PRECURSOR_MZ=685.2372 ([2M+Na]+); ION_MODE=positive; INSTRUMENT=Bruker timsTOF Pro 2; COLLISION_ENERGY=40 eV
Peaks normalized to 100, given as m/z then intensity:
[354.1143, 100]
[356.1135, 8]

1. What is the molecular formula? C18H21NO3S
2. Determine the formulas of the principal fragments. 354.1143 C18H21NNaO3S+
